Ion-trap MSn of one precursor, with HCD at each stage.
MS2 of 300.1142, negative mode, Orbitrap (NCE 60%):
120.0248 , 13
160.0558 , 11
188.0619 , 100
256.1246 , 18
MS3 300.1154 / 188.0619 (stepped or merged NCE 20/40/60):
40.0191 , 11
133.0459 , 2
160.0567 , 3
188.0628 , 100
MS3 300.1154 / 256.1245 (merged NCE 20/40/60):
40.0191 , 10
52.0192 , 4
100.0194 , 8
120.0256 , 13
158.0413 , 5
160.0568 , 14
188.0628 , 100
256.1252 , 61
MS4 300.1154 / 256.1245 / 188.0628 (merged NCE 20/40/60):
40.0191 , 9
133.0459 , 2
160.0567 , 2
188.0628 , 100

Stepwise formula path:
C16H15FN3O2-, minus C6H8O2 gives C10H7FN3-
C16H15FN3O2-, minus CO2 gives C15H15FN3-, minus C5H8 gives C10H7FN3-
{"adduct": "[M-H]-", "formula": "C16H16FN3O2", "smiles": "O=C(O)C1CCCN(c2ccc(-c3ccc(F)cc3)nn2)C1"}
